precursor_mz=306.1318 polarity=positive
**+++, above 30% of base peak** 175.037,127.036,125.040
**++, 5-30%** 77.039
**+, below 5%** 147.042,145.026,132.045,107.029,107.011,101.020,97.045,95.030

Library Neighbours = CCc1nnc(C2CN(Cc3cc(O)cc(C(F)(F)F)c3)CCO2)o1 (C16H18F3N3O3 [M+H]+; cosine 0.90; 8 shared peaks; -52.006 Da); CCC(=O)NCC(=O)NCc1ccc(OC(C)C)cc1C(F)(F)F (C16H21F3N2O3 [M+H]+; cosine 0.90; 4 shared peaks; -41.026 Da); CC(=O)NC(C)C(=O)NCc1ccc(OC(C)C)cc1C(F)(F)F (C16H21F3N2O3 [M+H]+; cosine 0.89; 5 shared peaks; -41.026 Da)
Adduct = [M+H]+
Formula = C14H18F3NO3
Precursor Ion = C14H19F3NO3+
Fragments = 175.037 C8H6F3O+; 127.036 C7H5F2+; 77.039 C6H5+
Diagnostic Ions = 77.039 = phenyl
Smiles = COCC(=O)NCc1ccc(OC(C)C)cc1C(F)(F)F
Instrument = Bruker timsTOF Pro 2
Collision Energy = 60 eV
Ccs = 170.3
